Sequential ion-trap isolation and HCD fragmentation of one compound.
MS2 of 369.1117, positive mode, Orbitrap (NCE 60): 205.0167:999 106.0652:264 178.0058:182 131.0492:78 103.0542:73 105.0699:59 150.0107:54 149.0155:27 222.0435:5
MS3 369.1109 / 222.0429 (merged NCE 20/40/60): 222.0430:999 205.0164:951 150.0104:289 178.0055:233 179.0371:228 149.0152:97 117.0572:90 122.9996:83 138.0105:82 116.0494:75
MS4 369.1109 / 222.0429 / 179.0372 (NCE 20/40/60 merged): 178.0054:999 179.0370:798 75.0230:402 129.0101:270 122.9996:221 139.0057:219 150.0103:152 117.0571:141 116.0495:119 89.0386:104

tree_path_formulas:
C19H18ClN4O2+, minus C9H9NO gives C10H9ClN3O+, minus CHNO gives C9H8ClN2+
1. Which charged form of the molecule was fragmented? [M+H]+
2. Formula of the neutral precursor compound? C19H17ClN4O2
3. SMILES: NC(=O)CC(NC(=O)c1cn[nH]c1-c1ccccc1Cl)c1ccccc1
